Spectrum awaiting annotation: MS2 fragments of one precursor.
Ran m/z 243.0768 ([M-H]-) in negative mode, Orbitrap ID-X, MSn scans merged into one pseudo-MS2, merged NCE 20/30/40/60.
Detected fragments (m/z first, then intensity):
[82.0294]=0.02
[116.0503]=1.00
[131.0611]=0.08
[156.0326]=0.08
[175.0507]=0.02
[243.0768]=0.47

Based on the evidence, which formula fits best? C13H12N2O3. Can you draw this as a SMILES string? N#Cc1cccc(CN2C(=O)CCC2C(=O)O)c1.
